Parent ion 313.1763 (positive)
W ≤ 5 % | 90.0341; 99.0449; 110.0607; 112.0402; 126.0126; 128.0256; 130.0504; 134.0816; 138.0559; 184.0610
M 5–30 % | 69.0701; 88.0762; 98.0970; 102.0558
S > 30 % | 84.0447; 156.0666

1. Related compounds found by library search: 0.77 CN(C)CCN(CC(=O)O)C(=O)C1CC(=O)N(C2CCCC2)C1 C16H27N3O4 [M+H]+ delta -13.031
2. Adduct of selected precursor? [M+H]+
3. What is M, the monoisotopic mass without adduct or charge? 312.1685
4. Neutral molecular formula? C15H24N2O5
5. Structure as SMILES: COCCN(CC(=O)O)C(=O)C1CC(=O)N(C2CCCC2)C1
6. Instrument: Bruker timsTOF Pro 2
7. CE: 60 eV
8. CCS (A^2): 171.9
